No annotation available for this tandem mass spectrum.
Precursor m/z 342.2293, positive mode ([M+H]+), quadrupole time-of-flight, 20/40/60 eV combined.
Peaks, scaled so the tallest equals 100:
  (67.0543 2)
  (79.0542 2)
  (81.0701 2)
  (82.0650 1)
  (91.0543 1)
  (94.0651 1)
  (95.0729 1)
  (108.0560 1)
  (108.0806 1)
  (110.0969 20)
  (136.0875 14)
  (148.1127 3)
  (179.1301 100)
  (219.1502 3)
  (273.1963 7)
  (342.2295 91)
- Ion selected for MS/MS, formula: C19H28N5O+
- Interpret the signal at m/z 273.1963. C17H25N2O+
- what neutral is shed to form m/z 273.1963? C2H3N3
- Best-fit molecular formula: C19H27N5O
- rdbe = 9
- Compound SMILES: O=C(CN1CCCC(Cn2cncn2)C1)NCCCc1ccccc1
- Chemical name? N-(3-phenylpropyl)-2-{3-[(1H-1,2,4-triazol-1-yl)methyl]piperidin-1-yl}acetamide
